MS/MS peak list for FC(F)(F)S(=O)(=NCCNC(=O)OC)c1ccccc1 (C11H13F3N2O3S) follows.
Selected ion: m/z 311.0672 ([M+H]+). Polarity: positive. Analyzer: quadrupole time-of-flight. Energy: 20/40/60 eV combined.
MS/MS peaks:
m/z	intensité
97.0114	0.04
102.0558	1.00
125.0062	0.14
210.0203	0.03
279.0420	0.09
311.0687	0.04
